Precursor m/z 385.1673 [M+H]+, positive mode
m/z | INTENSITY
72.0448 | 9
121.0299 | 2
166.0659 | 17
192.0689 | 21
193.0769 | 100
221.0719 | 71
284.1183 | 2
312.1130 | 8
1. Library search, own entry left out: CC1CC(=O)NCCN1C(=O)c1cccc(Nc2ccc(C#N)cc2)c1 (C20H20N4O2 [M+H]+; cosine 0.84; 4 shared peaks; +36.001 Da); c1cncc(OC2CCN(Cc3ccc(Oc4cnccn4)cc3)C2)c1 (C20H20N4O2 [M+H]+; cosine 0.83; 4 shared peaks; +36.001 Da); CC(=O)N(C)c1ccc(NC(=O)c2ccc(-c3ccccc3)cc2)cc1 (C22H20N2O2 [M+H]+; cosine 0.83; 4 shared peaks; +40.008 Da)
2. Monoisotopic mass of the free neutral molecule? 384.1586
3. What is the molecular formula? C23H20N4O2
4. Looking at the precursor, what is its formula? C23H21N4O2+
5. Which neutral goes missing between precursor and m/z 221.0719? C9H12N2O
6. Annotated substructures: amide; benzene ring; imidazole
7. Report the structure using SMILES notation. c1(C(=O)Nc2ccc(C(=O)N(C)C)cc2)ccc(-n2cnc3ccccc32)cc1
8. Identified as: 4-(1H-1,3-benzodiazol-1-yl)-N-[4-(dimethylcarbamoyl)phenyl]benzamide
9. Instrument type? Bruker timsTOF Pro 2
10. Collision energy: 60 eV
11. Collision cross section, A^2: 192.3
